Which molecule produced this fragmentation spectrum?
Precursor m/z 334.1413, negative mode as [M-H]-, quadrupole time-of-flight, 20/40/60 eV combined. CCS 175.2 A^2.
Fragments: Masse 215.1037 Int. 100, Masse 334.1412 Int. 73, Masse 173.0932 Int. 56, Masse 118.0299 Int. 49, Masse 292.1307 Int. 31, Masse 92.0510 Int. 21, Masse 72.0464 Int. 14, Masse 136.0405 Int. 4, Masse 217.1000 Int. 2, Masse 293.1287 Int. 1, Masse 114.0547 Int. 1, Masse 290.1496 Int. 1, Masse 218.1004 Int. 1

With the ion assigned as [M-H]-, the free molecule has mass 334.1413 + 1.0073 = 335.1486.
Entry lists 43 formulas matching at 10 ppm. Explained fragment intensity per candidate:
C16H21N3O5 +1.4 ppm, 100%
C14H23F2N3O2S +2.0 ppm, 100%
C10H22N7O4P +4.4 ppm, 100%
C14H18FN7O2 -6.0 ppm, 100%
Tied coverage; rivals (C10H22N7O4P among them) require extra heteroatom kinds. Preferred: C16H21N3O5, +1.4 ppm, RDBE 8.
Going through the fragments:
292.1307 C14H18N3O4-, loss of ketene (C2H2O)
215.1037 C9H15N2O4-, loss of C7H5NO
173.0932 C7H13N2O3-, loss of C9H7NO2
136.0405 C7H6NO2-, loss of C9H14N2O3
118.0299 C7H4NO-, loss of C9H16N2O4
92.0510 C6H6N-, loss of C10H14N2O5
72.0464 C3H6NO-, loss of C13H14N2O4
Fragment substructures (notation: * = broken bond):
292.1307 *N(CC(=O)O)CC1CN(C(=O)Cc2cccnc2)CCO1
215.1037 *N1CCOC(CN(CC(=O)O)C(C)=O)C1
173.0932 *N1CCOC(CN(*)CC(=O)O)C1
118.0299 *C(=O)Cc1cccnc1
Annotated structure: 2-[N-({4-[2-(pyridin-3-yl)acetyl]morpholin-2-yl}methyl)acetamido]acetic acid (C16H21N3O5), CC(=O)N(CC(=O)O)CC1CN(C(=O)Cc2cccnc2)CCO1
